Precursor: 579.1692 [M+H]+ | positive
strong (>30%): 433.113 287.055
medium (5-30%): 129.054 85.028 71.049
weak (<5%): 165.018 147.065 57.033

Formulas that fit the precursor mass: C21H39O12PS2 (-0.2 ppm), C35H22F4N2O2 (+0.3 ppm), C27H30O14 (-2.8 ppm), C19H32ClFN4O13 (-3.3 ppm); 402 CHNOPSFCl formulas within 5 ppm. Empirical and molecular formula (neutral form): C27H30O14. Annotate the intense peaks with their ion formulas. 433.113 C21H21O10+, 287.055 C15H11O6+, 129.054 C6H9O3+, 85.028 C4H5O2+, 71.049 C4H7O+. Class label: Flavonoids / Flavonoid glycosides. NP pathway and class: Shikimates and Phenylpropanoids; Flavonoids; Flavonols. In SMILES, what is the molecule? CC1OC(Oc2cc(O)c3c(=O)c(OC4OC(C)C(O)C(O)C4O)c(-c4ccc(O)cc4)oc3c2)C(O)C(O)C1O. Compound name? Kaempferitrin. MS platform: Orbitrap ID-X. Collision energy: stepped or merged NCE 15/20/60.
